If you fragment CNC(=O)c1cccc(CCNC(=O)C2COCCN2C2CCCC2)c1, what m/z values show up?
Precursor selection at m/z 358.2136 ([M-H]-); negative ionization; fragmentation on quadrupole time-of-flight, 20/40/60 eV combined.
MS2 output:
DOMINANT (> 30 %): 197.129 [C10H17N2O2-]; 358.215 [C20H28N3O3-]; 160.077 [C10H10NO-]; 148.077 [C9H10NO-]
INTERMEDIATE (5–30 %): 179.119 [C10H15N2O-]; 328.203 [C19H26N3O2-]; 167.119 [C9H15N2O-]; 103.056 [C8H7-]
MINOR (≤ 5 %): 128.051 [C9H6N-]; 133.052 [C8H7NO-]; 185.075
